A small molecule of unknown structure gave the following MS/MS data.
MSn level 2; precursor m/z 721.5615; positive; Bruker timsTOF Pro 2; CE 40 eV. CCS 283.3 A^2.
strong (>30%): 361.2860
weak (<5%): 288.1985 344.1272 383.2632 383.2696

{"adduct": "[2M+H]+", "formula": "C22H36N2O2", "name": "2-(3-tert-butylphenoxy)-1-[4-(diethylamino)piperidin-1-yl]propan-1-one", "smiles": "CCN(CC)C1CCN(C(=O)C(C)Oc2cccc(C(C)(C)C)c2)CC1"}
